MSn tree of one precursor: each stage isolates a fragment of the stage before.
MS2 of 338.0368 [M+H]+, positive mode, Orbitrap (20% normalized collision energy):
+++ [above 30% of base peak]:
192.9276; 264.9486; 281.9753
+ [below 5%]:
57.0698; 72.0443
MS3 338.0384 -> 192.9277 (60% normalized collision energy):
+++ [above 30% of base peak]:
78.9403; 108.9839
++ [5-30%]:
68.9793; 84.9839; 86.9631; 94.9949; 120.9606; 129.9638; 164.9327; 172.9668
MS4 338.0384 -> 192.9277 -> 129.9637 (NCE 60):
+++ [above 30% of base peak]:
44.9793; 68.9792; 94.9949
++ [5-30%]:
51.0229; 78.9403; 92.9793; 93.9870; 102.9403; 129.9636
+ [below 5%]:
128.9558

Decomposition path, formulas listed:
C13H18Cl2NO3S+ -(C7H15NO2)-> C6H3Cl2OS+ -(CClO)-> C5H3ClS+
Q: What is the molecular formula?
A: C13H17Cl2NO3S
Q: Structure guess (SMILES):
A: CC(C)(C)NC(=O)CCS(=O)(=O)c1cc(Cl)ccc1Cl
